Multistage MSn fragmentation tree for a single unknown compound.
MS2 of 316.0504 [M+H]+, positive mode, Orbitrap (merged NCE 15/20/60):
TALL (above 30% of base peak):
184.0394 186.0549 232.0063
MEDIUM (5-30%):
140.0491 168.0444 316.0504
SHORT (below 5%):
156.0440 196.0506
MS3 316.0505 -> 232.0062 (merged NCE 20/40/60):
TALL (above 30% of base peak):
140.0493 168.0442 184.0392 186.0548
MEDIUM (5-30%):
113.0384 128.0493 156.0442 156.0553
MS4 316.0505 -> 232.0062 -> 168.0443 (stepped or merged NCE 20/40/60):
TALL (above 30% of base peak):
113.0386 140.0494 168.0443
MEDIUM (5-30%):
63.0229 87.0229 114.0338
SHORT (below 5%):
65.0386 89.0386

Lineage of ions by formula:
C13H10N5O3S+ -(C2H4N4)-> C11H6NO3S+ -(O2S)-> C11H6NO+
1. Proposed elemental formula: C13H9N5O3S
2. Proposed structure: O=C1Nc2ccc(S(=O)(=O)Nc3ncn[nH]3)c3cccc1c23
